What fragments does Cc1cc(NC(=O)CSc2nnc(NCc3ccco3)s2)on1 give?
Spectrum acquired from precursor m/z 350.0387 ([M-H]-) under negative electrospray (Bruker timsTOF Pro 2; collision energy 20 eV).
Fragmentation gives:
[276.0557, 100]
[350.0385, 67] (C13H12N5O3S2-)
[196.0191, 27]
[211.9955, 26] (C7H6N3OS2-)
[211.0294, 25]
[195.0217, 24]
[269.0046, 18]
[171.0234, 15] (C6H7N2O2S-)
[122.0363, 13]
[210.9877, 13]
[89.9478, 11]
[170.0150, 9]
Ion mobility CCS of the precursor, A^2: 252.3
